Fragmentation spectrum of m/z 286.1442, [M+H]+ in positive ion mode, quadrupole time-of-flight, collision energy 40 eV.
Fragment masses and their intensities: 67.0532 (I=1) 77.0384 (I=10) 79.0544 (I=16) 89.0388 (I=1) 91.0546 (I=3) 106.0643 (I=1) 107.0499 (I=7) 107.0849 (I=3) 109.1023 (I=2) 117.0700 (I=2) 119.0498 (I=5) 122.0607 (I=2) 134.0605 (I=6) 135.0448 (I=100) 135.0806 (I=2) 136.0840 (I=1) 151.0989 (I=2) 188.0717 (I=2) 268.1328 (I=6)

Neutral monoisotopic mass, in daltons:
285.1365
What's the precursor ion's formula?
C17H20NO3+
MS2 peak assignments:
268.1328 C17H18NO2+; 135.0448 C8H7O2+; 134.0605 C8H8NO+; 119.0498 C8H7O+; 107.0499 C7H7O+; 79.0544 C6H7+; 77.0384 C6H5+
Any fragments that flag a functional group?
91.0546 = benzyl/tropylium, 77.0384 = phenyl
Identify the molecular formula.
C17H19NO3
Rings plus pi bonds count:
9
Groups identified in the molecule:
carboxylic acid; amide; benzene ring
In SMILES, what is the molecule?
O=C(O)c1cccc(CNC(=O)C2C3C4CCC(C4)C23)c1
